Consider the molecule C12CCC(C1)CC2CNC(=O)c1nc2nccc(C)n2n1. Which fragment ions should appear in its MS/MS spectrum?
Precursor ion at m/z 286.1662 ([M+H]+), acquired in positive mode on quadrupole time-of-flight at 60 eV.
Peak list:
79.030	8
79.055	10
81.046	4
81.071	7
91.055	3
93.045	39
106.040	16
109.102	2
119.048	2
135.067	19
160.062	5
161.047	100
CCS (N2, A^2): 173.9
